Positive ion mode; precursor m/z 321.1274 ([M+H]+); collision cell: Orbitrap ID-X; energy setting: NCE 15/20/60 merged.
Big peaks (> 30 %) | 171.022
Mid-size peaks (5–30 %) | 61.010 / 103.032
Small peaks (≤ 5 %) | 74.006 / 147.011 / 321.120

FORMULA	C16H20N2O3S
FRAGMENTS	171.022 C6H7N2O2S+
GROUPS	thioether, benzene ring, pyrimidine
SMILES	CCCOc1ccc(Cc2c(O)nc(SC)[nH]c2=O)cc1C
